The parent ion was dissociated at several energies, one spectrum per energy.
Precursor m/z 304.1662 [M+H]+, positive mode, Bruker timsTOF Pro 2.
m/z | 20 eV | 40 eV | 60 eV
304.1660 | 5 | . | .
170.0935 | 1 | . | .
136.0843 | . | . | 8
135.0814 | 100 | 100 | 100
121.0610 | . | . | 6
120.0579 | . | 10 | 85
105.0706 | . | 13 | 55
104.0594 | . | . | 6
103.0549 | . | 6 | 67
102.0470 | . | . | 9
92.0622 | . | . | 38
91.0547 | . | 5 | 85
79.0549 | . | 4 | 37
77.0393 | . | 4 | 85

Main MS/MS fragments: 135.0814 C9H11O+; 120.0579 C6H6N3+; 105.0706 C8H9+; 103.0549 C8H7+; 92.0622 C7H8+; 91.0547 C7H7+; 79.0549 C6H7+; 77.0393 C6H5+
Formula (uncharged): C16H21N3O3
Name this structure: 4-[(3-methoxy-4-methylphenyl)methyl]-2-(5-methyl-1,3,4-oxadiazol-2-yl)morpholine
Which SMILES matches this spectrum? COc1cc(CN2CCOC(c3nnc(C)o3)C2)ccc1C
